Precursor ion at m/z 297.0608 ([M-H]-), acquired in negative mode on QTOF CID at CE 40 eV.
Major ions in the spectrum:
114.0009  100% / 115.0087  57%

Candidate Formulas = C7H15FN6O2S2 (-0.4 ppm), C12H9F3N4O2 (+1.1 ppm), C11H20Cl2N2OS (+2.5 ppm), C10H14N6OS2 (+3.4 ppm), C13H18Cl2F2O (-7.4 ppm); 54 CHNOPSFCl formulas within 10 ppm
Formula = C10H14N6OS2
Precursor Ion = C10H13N6OS2-
Fragments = 115.0087 C2H3N4S-
Rdbe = 7
Smiles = CCN(C(C)=O)c1nc(CSc2nnc(N)[nH]2)cs1
